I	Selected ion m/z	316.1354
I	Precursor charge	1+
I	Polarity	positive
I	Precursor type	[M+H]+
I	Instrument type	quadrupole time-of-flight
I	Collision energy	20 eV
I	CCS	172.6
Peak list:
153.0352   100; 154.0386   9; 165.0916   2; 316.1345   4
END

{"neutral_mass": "315.1271", "formula": "C18H18FNO3", "precursor_ion": "C18H19FNO3+", "fragments": "153.0352 C8H6FO2+", "rdbe": "10", "smiles": "COc1cccc(C2(NC(=O)c3cccc(OC)c3F)CC2)c1", "name": "2-fluoro-3-methoxy-N-[1-(3-methoxyphenyl)cyclopropyl]benzamide"}
